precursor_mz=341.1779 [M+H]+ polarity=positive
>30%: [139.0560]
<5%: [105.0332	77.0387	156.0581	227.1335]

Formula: C19H21FN4O
Fragments: 139.0560 C8H8FO+; 105.0332 C7H5O+
Smiles: COc1ccc(CNC2CCN(c3ccc(C#N)cn3)CC2)cc1F
Instrument: Bruker timsTOF Pro 2
Collision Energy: 40 eV
Ccs: 180.6
